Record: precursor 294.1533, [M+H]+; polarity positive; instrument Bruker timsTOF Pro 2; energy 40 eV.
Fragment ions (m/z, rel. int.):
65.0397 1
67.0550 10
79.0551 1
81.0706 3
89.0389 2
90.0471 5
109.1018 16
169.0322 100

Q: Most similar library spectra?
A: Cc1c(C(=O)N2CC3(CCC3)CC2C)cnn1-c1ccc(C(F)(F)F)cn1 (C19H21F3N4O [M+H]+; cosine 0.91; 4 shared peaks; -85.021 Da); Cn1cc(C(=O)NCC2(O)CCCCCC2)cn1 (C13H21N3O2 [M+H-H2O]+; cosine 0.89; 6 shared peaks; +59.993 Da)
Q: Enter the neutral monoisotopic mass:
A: 293.1449
Q: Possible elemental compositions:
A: C11H18F3N5O (-1.1 ppm), C16H23NO2S (+3.7 ppm), C13H21F2NO4 (+7.4 ppm); 15 CHNOPSFCl formulas within 10 ppm
Q: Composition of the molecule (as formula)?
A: C16H23NO2S
Q: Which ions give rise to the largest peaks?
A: 169.0322 C8H9O2S+, 109.1018 C8H13+, 90.0471 C7H6+, 81.0706 C6H9+, 67.0550 C5H7+
Q: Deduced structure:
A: c1c(CNC2CC3CCC(C3)C2)cccc1S(C)(=O)=O
Q: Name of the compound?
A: (1R,5S)-N-[(3-methanesulfonylphenyl)methyl]bicyclo[3.2.1]octan-3-amine
